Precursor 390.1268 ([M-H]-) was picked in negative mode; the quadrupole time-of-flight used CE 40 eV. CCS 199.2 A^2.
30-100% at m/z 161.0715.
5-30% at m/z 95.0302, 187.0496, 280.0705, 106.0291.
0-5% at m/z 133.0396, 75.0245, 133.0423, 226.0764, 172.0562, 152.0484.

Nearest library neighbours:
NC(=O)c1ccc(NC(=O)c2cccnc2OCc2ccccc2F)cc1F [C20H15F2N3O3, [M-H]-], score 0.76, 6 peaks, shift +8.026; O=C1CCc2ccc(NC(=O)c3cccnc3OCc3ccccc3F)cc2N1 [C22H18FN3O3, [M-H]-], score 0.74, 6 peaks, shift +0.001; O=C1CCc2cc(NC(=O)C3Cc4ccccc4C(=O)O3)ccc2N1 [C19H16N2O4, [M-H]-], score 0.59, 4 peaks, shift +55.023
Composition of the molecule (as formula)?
C22H18FN3O3
Best-matching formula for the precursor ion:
C22H17FN3O3-
Which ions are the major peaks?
280.0705 C15H10N3O3-; 187.0496 C10H7N2O2-; 161.0715 C9H9N2O-; 106.0291 C6H4NO-; 95.0302 C6H4F-
Functional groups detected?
amide; lactam; benzene ring; pyridine; aryl fluoride
In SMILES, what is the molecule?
O=C1CCc2cc(NC(=O)c3cccnc3OCc3ccccc3F)ccc2N1
Exam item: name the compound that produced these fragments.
2-[(2-fluorophenyl)methoxy]-N-(2-oxo-1,2,3,4-tetrahydroquinolin-6-yl)pyridine-3-carboxamide
